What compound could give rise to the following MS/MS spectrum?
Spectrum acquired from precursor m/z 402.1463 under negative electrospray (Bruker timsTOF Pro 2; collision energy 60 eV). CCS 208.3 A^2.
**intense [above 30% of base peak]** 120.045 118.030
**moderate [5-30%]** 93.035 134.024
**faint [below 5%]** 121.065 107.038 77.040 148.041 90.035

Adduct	[M-H]-
Formula	C23H21N3O4
Smiles	Cc1ccc(C)c(Oc2ccc(CNC(=O)Cn3c(=O)oc4ccccc43)cn2)c1
